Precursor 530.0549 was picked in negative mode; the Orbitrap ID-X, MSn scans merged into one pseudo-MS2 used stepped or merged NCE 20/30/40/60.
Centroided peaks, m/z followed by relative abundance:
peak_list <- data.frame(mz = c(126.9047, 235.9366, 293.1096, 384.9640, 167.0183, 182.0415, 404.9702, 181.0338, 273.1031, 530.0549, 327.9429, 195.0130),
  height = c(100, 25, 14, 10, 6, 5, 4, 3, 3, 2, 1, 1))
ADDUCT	[M-H]-
NEUTRAL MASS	531.0631
PRECURSOR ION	C21H20F3IN3O2-
FRAGMENTS	235.9366 C6H4FIN-, 167.0183 C8H3F2NO-, 126.9047 I-
DIAGNOSTIC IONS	126.9047 = iodide
FORMULA	C21H21F3IN3O2
RDBE	11
CLASS	Benzoic acids and derivatives
GROUPS	amide; alcohol; secondary amine; aniline nitrogen; benzene ring; piperidine; aryl fluoride
NAME	Cobimetinib
SMILES	O=C(c1ccc(F)c(F)c1Nc1ccc(I)cc1F)N1CC(O)(C2CCCCN2)C1
